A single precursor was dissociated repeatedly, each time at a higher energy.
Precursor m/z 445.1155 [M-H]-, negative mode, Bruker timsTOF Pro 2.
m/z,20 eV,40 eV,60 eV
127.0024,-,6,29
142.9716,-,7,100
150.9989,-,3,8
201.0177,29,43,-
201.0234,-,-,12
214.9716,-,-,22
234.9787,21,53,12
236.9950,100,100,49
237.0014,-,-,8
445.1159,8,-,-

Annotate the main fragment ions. 236.9950 C12H7ClFS-, 234.9787 C12H5ClFS-, 214.9716 C12H4ClS-, 201.0177 C12H6FS-, 127.0024 C6H4FS-. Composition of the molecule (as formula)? C23H24ClFN2O2S. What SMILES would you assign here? O=C(NC1CCC(N2CCCC2=O)CC1)c1c(F)cccc1Sc1ccc(Cl)cc1.
